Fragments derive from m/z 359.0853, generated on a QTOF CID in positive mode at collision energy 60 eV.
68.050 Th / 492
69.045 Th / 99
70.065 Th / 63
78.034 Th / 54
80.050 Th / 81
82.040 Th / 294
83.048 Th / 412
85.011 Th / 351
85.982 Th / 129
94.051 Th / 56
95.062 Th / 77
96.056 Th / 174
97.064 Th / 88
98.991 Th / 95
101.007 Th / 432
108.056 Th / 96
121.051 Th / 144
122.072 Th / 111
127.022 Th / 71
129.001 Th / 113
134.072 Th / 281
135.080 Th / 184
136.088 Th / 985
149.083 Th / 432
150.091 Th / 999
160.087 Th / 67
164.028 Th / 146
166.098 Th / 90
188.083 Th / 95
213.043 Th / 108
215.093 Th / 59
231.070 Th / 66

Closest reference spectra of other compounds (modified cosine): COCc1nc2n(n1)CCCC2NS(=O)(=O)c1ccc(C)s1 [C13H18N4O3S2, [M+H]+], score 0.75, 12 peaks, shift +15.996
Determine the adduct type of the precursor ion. [M+H]+
Q: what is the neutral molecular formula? C13H18N4O4S2
In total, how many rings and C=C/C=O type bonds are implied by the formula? 7
Translate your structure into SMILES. COCc1nc2n(n1)CCCC2NS(=O)(=O)c1sccc1OC
